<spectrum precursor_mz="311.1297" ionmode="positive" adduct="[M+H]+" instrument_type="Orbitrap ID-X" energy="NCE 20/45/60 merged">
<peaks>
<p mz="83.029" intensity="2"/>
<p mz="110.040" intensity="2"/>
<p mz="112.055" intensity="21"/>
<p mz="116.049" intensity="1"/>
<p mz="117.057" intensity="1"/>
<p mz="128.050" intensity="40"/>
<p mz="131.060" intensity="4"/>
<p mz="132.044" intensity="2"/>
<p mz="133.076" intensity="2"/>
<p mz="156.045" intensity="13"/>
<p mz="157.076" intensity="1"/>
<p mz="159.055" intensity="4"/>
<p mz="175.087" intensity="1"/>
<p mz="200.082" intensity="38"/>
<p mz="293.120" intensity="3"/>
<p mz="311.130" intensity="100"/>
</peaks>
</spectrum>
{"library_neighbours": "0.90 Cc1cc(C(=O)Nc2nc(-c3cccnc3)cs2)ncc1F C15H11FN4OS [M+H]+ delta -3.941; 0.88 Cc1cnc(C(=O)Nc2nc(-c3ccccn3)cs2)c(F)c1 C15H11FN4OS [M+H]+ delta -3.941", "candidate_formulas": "C17H15FN4O (-1.8 ppm), C10H12F2N10 (+3.1 ppm), C12H24ClN2O3P (+3.6 ppm), C14H24F2OS2 (-4.0 ppm), C16H22O4S (-4.7 ppm); 20 CHNOPSFCl formulas within 5 ppm", "formula": "C17H15FN4O", "smiles": "Cc1cc(NC(=O)c2ccc(F)c(C)n2)n(-c2ccccc2)n1"}
